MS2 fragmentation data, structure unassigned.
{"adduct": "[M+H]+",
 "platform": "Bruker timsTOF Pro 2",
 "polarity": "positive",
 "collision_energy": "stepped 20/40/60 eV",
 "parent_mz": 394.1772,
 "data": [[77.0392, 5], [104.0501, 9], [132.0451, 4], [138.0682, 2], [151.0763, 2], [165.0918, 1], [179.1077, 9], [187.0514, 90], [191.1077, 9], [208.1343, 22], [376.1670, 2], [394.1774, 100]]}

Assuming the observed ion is [M+H]+, M is 394.1772 - 1.0073 = 393.1699 Da.
Entry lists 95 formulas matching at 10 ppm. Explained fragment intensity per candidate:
C19H24FN3O5 -0.2 ppm, 99%
C13H25FN7O4P +2.4 ppm, 100%
C22H23N3O4 +2.7 ppm, 100%
Candidate C22H23N3O4 preferred (+2.7 ppm, RDBE 13); candidates such as C13H25FN7O4P achieve the same coverage only with more heteroatom kinds.
Main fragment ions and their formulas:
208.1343 C12H18NO2+, loss of C10H6N2O2
191.1077 C12H15O2+, loss of C10H9N3O2
187.0514 C10H7N2O2+, loss of C12H17NO2
179.1077 C11H15O2+, loss of C11H9N3O2
77.0392 C6H5+, loss of C16H19N3O4; phenyl
Structure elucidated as COc1cc(OC)cc(C2CCN(C(=O)c3nn(-c4ccccc4)cc3O)C2)c1; its formula is C22H23N3O4.
